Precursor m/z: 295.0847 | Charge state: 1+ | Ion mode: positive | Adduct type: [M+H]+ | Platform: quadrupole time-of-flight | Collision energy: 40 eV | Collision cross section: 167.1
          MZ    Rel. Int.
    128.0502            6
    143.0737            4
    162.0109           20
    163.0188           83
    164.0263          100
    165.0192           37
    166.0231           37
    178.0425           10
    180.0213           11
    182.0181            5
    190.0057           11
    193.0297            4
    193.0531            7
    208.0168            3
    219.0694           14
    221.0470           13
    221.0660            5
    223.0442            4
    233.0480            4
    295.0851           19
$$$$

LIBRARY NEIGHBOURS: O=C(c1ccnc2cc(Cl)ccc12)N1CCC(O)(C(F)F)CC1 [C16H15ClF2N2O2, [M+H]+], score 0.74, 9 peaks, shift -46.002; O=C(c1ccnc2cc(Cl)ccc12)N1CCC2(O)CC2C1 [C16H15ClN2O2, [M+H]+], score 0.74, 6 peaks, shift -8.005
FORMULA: C14H15ClN2O3
FRAGMENTS: 221.0470 C11H10ClN2O+; 219.0694 C12H12ClN2+; 190.0057 C10H5ClNO+; 164.0263 C9H7ClN+; 162.0109 C9H5ClN+
SMILES: CN(CC(O)CO)C(=O)c1ccnc2cc(Cl)ccc12
